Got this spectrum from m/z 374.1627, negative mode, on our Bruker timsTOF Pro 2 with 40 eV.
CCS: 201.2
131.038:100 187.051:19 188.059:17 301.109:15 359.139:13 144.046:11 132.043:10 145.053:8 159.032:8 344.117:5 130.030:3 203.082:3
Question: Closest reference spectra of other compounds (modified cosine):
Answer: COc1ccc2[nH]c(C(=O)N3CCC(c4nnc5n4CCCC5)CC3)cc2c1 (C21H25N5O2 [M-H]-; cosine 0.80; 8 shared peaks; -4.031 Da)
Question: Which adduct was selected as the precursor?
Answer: [M-H]-
Question: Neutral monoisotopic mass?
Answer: 375.1695
Question: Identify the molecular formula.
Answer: C21H21N5O2
Question: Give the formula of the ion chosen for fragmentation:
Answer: C21H20N5O2-
Question: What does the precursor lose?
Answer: CH3 (a methyl radical) to 359.139
Question: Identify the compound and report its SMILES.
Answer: COc1ccc2cc(C(=O)N(C)C(C)c3ccc(-n4cncn4)cc3)[nH]c2c1
